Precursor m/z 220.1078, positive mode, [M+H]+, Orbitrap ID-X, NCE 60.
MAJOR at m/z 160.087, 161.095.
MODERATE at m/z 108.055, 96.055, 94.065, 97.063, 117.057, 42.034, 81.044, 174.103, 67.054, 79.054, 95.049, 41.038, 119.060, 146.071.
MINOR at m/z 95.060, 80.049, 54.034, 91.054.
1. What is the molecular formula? C11H13N3O2
2. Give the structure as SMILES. n1(C)ccc(-n2c(C)cc(C(=O)O)c2C)n1
